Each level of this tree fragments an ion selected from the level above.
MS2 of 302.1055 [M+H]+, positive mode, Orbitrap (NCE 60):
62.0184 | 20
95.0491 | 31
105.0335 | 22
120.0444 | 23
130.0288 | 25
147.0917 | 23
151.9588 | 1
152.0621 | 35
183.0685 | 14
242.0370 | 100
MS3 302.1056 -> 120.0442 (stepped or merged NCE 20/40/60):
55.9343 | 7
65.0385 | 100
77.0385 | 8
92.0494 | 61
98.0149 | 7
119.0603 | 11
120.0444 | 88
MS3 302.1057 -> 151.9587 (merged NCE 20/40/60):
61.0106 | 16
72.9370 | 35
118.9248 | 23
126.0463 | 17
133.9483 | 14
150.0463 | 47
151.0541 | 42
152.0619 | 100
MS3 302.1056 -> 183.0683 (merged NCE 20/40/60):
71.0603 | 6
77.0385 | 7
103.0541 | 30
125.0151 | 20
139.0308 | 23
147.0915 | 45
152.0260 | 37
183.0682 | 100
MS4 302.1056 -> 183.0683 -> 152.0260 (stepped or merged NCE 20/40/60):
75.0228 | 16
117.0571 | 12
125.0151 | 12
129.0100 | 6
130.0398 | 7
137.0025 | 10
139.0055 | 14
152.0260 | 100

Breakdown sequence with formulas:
C16H17ClN3O+ -(C9H11ClN2)-> C7H6NO+
C16H17ClN3O+ -(C7H5NO)-> C9H12ClN2+ -(CH5N)-> C8H7ClN+
Formula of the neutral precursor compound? C16H16ClN3O. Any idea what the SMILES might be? CN1C(=O)c2ccccc2NC(c2ccccc2Cl)N1C.
